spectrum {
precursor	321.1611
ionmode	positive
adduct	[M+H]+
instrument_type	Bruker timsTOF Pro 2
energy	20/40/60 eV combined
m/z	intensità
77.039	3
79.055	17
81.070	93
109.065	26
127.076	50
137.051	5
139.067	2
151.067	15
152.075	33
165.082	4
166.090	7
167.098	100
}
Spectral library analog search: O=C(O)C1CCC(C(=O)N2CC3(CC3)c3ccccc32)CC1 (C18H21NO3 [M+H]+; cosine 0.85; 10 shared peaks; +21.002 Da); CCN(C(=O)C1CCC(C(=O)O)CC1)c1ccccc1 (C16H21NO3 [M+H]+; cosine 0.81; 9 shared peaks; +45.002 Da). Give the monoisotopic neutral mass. 320.1536. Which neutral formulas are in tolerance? C17H21FN2O3 (+0.6 ppm), C15H23F3N2S (+1.3 ppm), C14H25ClF4O (+2.6 ppm), C17H21F5 (-7.9 ppm), C13H17FN8O (+9.0 ppm); 34 CHNOPSFCl formulas within 10 ppm. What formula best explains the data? C17H21FN2O3. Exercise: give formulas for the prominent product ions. 167.098 C9H12FN2+; 166.090 C9H11FN2+; 152.075 C8H9FN2+; 151.067 C8H8FN2+; 127.076 C7H11O2+; 109.065 C7H9O+; 81.070 C6H9+; 79.055 C6H7+. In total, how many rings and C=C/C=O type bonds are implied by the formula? 8. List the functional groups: carboxylic acid; amide; aniline nitrogen; benzene ring; aryl fluoride. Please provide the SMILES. CN1CCN(C(=O)C2CCC(C(=O)O)CC2)c2ccc(F)cc21. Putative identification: 4-(6-fluoro-4-methyl-1,2,3,4-tetrahydroquinoxaline-1-carbonyl)cyclohexane-1-carboxylic acid.
